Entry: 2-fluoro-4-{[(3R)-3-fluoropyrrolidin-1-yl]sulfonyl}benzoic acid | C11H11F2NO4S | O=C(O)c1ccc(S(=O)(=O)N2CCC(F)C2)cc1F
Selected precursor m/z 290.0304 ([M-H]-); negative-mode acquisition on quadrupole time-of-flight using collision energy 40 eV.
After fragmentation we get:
s (> 30 %)	94.0217 [C6H3F-]	157.9841 [C6H3FO2S-]	138.9856 [C6H3O2S-]	206.0272	246.0405 [C10H10F2NO2S-]
m (5–30 %)	226.0335 [C10H9FNO2S-]	152.0185 [C4H7FNO2S-]	94.9955
CCS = 162.2
